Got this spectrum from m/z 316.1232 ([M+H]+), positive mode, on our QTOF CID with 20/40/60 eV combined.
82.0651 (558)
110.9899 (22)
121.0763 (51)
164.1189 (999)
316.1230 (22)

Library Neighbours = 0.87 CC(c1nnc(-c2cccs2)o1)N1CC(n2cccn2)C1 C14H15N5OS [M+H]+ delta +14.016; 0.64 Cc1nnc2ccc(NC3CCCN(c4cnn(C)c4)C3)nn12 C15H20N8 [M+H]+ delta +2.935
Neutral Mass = 315.1154
Candidate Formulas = C15H17N5OS (+1.7 ppm), C11H22FNO6S (+2.3 ppm), C13H22N3O2PS (-3.5 ppm), C11H25NO5S2 (-4.7 ppm), C11H19F2NO7 (+9.4 ppm); 43 CHNOPSFCl formulas within 10 ppm
Formula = C15H17N5OS
Smiles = Cc1cnn(C2CN(C(C)c3nnc(-c4cccs4)o3)C2)c1
Name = 2-{1-[3-(4-methyl-1H-pyrazol-1-yl)azetidin-1-yl]ethyl}-5-(thiophen-2-yl)-1,3,4-oxadiazole
